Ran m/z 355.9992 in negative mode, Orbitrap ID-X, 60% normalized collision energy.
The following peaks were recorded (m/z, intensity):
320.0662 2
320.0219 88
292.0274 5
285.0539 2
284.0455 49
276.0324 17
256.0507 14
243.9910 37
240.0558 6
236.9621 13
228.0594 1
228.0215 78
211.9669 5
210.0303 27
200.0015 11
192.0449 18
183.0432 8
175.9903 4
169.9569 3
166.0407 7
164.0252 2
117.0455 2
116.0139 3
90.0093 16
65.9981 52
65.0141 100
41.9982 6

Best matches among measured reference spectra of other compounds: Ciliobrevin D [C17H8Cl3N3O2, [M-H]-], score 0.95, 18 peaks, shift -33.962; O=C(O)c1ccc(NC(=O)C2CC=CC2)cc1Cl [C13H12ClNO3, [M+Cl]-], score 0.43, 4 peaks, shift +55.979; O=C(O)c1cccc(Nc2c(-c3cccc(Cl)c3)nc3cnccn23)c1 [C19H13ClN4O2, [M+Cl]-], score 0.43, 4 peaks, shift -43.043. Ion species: [M-H]-. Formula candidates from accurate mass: C10H10F2NO9P (+1.0 ppm), C17H9Cl2N3O2 (-2.0 ppm), C9H8F4N5O2PS (-2.2 ppm), C11H6F3N7S2 (-3.8 ppm), C9H5F5N5O3P (+4.1 ppm); 69 CHNOPSFCl formulas within 5 ppm. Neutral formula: C17H9Cl2N3O2. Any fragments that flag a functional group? 41.9982 = cyanate. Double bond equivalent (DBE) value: 14. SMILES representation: N#CC(=C(O)c1ccc(Cl)cc1Cl)c1nc2ccccc2c(=O)[nH]1. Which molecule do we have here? Ciliobrevin A.
